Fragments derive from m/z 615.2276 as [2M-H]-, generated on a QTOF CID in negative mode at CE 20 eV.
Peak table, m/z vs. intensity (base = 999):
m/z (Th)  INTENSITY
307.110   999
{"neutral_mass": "308.1172", "formula": "C15H17FN2O4", "fragments": "307.110 C15H16FN2O4-"}
